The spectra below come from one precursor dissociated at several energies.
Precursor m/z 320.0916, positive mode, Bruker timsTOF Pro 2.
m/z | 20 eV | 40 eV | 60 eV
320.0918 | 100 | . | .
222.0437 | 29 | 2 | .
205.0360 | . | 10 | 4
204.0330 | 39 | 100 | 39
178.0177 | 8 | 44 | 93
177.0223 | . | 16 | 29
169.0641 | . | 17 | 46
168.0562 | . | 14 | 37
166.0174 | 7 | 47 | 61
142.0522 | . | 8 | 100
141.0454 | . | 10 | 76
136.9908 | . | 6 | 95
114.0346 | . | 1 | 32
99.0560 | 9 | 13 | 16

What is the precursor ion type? [M+H]+
List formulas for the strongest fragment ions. 222.0437 C10H9ClN3O+, 204.0330 C10H7ClN3+, 178.0177 C8H5ClN3+, 177.0223 C9H6ClN2+, 168.0562 C10H6N3+, 166.0174 C7H5ClN3+, 136.9908 C6H2ClN2+, 99.0560 C4H7N2O+
What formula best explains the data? C14H14ClN5O2
What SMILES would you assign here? Cn1cc(OC2CN(c3ncc(C#N)cc3Cl)CC2O)cn1
